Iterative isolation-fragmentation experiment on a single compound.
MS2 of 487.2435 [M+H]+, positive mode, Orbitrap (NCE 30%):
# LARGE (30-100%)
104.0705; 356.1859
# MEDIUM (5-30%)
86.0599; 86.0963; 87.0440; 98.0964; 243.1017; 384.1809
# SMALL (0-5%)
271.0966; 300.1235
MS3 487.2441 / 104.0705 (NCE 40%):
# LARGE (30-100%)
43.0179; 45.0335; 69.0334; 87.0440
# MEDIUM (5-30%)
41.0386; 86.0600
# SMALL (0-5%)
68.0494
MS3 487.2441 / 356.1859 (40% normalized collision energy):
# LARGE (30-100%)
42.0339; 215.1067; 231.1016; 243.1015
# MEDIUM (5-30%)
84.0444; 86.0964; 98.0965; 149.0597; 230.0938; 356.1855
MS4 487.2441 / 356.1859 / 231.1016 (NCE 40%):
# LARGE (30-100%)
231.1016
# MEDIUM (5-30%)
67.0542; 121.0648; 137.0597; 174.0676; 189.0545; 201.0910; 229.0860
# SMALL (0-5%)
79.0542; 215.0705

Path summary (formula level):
C26H35N2O7+, minus C22H25NO5 gives C4H10NO2+
C26H35N2O7+, minus C5H9NO3 gives C21H26NO4+, minus C7H11NO gives C14H15O3+
Question: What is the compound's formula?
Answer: C26H34N2O7
Question: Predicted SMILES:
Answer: O(CC(=O)NC(CC(C)C)C(=O)NCCCC(=O)O)c1ccc2c3c(c(=O)oc2c1C)CCCC3
Question: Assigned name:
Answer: EiM07-17383
